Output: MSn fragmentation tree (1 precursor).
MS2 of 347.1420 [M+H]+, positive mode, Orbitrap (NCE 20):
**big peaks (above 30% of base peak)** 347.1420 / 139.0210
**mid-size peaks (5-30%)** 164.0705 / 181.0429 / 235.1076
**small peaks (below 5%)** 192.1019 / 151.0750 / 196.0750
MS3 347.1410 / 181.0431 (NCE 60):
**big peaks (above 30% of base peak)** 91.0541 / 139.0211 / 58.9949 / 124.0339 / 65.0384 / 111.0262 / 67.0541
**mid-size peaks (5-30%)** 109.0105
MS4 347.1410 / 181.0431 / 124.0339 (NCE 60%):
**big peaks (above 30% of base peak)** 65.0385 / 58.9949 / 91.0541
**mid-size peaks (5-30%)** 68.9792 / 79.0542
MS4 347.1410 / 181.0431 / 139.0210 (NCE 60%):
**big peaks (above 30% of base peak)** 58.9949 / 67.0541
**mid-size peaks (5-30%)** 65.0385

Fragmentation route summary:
C18H23N2O3S+, minus C10H14O2 gives C8H9N2OS+, minus CH2N2 gives C7H7OS+
Q: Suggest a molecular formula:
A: C18H22N2O3S
Q: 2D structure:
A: CCOc1ccc(C=NNC(=O)c2csc(C)c2C)c(OCC)c1
